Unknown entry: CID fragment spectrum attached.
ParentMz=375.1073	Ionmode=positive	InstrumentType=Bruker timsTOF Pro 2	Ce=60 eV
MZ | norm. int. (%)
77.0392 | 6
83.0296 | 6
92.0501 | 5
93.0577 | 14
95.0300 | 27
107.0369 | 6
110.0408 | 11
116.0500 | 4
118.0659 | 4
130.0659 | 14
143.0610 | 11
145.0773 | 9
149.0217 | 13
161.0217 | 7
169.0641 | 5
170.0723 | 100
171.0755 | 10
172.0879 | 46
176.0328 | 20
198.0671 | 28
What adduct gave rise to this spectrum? [M+H]+. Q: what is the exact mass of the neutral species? 374.0991. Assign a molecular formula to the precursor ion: C18H14F3N4O2+. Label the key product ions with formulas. 176.0328 C7H5F3NO+, 161.0217 C7H4F3O+. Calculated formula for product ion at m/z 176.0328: C7H5F3NO+. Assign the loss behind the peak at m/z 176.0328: C11H9N3O. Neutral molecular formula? C18H13F3N4O2. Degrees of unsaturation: 13. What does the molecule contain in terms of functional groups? amide, aniline nitrogen, benzene ring, pyrimidine, trifluoromethyl. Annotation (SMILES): O=C(Nc1cccc(OC(F)(F)F)c1)c1ccc(Nc2ncccn2)cc1.
